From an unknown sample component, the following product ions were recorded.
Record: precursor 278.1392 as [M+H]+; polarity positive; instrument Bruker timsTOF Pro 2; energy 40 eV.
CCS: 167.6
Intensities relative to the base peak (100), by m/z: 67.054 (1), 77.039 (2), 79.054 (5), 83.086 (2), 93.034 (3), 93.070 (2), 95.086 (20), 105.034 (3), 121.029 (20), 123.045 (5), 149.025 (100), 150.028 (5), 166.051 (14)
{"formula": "C15H19NO4", "smiles": "CCC1CC(NC(=O)c2ccc(C(=O)O)cc2)CCO1", "name": "4-[(2-ethyloxan-4-yl)carbamoyl]benzoic acid"}
